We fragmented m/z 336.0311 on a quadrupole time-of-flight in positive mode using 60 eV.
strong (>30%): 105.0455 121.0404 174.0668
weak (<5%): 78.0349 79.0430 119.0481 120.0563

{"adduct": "[M+H]+", "neutral_mass": "335.0228", "precursor_ion": "C15H12Cl2N3O2+", "fragments": "174.0668 C9H8N3O+, 120.0563 C6H6N3+", "formula": "C15H11Cl2N3O2", "rdbe": "11", "groups": "benzene ring, pyridine, aryl chloride", "smiles": "CC(Oc1ccc(Cl)cc1Cl)c1nc(-c2ccncc2)no1"}
